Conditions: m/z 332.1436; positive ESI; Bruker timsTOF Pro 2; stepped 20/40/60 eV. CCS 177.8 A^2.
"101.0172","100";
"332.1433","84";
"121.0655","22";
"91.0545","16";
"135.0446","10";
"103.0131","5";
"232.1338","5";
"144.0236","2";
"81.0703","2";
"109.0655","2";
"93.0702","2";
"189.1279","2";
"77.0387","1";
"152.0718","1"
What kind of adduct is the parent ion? [M+H]+
Neutral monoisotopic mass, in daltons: 331.1354
Candidate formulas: C15H15F2N7 (+1.9 ppm), C17H21N3O2S (+2.6 ppm), C13H21N3O7 (-4.9 ppm), C14H22F5NS (-9.0 ppm), C10H26N3O5PS (+9.8 ppm); 55 CHNOPSFCl formulas within 10 ppm
Formula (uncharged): C17H21N3O2S
Common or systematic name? N-{[1-(2-methoxyphenyl)cyclopentyl]methyl}-4-methyl-1,2,3-thiadiazole-5-carboxamide
Structure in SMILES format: COc1ccccc1C1(CNC(=O)c2snnc2C)CCCC1
